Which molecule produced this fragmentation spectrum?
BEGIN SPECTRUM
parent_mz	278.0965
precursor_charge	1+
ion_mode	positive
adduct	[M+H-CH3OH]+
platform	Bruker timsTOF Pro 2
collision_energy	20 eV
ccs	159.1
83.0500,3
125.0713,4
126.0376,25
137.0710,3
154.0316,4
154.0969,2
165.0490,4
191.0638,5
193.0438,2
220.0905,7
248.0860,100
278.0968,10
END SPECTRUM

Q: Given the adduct [M+H-CH3OH]+, what is the neutral mass? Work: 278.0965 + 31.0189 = 309.1154 Da.
With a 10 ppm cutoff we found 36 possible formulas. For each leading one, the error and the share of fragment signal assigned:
C8H18F3N3O6 +2.2 ppm, 68%
C14H19N3O3S +2.3 ppm, 92%
C13H21ClFNO4 +3.6 ppm, 71%
C12H21FNO5P +4.2 ppm, 71%
C9H17F2N7OS -9.4 ppm, 30%
Note: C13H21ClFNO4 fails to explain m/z 126.0376, but C14H19N3O3S accounts for it as C6H8NS+.
Chosen: C14H19N3O3S. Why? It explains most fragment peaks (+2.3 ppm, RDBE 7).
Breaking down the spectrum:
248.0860 C12H14N3OS+, loss of formaldehyde (CH2O)
220.0905 C11H14N3S+, loss of C2H2O2
126.0376 C6H8NS+, loss of C7H8N2O2
125.0713 C6H9N2O+, loss of C7H7NOS
Pretty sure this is CCc1nc(Cc2nc(C3(OC)CCOCC3)no2)cs1 - formula checks out as C14H19N3O3S.
